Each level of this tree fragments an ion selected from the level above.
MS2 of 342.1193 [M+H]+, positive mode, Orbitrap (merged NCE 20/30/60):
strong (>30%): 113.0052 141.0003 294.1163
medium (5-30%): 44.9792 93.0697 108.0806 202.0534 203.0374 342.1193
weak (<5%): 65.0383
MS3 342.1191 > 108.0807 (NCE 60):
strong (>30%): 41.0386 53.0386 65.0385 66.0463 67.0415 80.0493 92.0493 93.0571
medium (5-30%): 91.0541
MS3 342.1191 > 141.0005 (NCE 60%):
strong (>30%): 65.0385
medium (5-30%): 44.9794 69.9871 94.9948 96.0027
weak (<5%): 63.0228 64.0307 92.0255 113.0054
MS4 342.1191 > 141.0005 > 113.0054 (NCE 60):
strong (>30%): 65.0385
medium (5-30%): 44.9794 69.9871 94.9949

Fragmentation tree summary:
C16H24NO3S2+ -(C9H14O3S2)-> C7H10N+
C16H24NO3S2+ -(C10H19NOS)-> C6H5O2S+ -(CO)-> C5H5OS+
{"formula": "C16H23NO3S2", "smiles": "CCOc1ccccc1S(=O)(=O)N1C2CCC1CC(SC)C2"}
